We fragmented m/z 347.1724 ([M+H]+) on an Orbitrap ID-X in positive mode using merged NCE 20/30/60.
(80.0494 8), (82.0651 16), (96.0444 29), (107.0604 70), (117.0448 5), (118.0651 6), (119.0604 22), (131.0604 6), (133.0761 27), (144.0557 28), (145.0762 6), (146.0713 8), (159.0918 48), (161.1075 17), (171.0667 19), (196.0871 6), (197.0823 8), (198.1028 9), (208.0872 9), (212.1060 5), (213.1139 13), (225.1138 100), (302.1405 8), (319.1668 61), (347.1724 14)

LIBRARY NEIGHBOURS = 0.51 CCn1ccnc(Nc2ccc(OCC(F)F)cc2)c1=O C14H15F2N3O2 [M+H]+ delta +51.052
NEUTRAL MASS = 346.1654
FORMULA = C18H18N8
PRECURSOR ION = C18H19N8+
SMILES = c1ccc(NCC2CCN(c3nc4ccccc4n4nnnc34)C2)nc1
